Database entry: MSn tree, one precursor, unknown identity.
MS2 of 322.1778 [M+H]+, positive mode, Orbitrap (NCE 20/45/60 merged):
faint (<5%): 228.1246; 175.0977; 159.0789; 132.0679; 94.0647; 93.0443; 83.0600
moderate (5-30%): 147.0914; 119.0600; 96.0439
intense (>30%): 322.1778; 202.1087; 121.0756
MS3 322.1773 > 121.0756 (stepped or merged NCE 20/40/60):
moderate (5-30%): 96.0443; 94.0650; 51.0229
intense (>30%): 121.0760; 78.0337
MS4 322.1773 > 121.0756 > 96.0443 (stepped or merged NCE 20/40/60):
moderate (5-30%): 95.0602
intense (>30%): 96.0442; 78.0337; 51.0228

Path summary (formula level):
C17H20N7+ -(C10H11N5)-> C7H9N2+
Molecular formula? C17H19N7. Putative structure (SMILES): Cc1cnn(-c2cc(N3CCN(c4ccccn4)CC3)ncn2)c1.
